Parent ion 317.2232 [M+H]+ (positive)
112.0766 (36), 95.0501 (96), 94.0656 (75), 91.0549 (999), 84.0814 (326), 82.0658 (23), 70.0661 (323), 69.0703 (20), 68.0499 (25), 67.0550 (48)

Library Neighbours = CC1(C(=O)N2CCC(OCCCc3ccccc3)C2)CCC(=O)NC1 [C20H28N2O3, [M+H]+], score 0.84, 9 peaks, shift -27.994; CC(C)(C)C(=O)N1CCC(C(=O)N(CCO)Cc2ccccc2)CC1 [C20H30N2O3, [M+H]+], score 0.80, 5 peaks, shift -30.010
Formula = C19H28N2O2
Smiles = NC1CCCC1C(=O)N1CCC(OCCCc2ccccc2)C1
Instrument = Bruker timsTOF Pro 2
Collision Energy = 60 eV
Ccs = 173.6
